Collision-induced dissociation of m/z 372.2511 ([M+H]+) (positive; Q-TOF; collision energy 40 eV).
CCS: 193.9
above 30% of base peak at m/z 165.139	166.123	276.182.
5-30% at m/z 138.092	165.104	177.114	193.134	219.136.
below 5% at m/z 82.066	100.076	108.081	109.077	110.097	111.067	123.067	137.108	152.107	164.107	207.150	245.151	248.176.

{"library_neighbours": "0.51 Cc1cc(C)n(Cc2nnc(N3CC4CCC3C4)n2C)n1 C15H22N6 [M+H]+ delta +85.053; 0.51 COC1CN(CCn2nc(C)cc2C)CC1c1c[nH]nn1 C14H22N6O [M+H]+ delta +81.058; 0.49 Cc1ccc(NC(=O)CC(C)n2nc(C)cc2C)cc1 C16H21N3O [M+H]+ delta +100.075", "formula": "C19H29N7O", "fragments": "276.182 C14H22N5O+, 166.123 C10H16NO+, 165.139 C10H17N2+", "rdbe": "9", "smiles": "Cc1cc(C)n(Cc2nnc(N3CCC(N4CCCCC4=O)CC3)n2C)n1"}
